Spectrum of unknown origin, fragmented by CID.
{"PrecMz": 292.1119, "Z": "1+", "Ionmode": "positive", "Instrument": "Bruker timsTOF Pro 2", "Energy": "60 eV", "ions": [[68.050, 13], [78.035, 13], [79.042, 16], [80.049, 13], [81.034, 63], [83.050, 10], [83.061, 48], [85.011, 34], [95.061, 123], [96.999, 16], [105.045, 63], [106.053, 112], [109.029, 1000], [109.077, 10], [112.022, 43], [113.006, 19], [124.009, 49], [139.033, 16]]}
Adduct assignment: [M+H]+. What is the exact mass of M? 291.1041. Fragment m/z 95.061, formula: C5H7N2+. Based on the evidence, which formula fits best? C14H17N3O2S. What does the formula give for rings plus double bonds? 8. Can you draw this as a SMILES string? Cc1ccoc1C(=O)N1CCSCC1c1cnn(C)c1.
